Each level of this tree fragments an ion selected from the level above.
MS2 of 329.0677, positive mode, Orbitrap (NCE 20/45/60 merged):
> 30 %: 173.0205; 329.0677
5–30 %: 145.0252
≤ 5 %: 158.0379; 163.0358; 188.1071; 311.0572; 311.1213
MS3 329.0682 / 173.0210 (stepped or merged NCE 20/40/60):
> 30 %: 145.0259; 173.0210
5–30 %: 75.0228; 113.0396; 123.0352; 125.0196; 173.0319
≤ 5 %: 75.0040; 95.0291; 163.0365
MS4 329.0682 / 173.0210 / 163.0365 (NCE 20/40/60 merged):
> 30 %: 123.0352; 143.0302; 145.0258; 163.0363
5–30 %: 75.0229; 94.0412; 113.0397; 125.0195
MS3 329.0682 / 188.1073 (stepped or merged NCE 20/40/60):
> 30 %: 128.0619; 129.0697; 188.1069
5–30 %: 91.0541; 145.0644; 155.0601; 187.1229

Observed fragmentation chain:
C13H12F3N4OS+, minus C5H8N4S gives C8H4F3O+
Adduct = [M+H]+
Formula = C13H11F3N4OS
Smiles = c1(C(=O)Nc2nnc3n2CCCS3)cccc(C(F)(F)F)c1
